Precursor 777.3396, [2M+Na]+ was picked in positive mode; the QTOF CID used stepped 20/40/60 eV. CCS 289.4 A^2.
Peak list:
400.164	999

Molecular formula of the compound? C22H23N3O3
